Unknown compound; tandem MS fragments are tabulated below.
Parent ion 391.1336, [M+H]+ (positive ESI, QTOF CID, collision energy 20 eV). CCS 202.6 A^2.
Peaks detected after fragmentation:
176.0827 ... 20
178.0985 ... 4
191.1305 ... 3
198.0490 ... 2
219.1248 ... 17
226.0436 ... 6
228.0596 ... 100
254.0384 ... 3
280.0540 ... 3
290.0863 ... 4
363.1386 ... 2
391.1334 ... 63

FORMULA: C19H20ClFN4O2
SMILES: Cc1c(-c2cc(CN3CCOC(c4ccc(F)c(Cl)c4)C3)on2)cnn1C
NAME: 2-(3-chloro-4-fluorophenyl)-4-{[3-(1,5-dimethyl-1H-pyrazol-4-yl)-1,2-oxazol-5-yl]methyl}morpholine
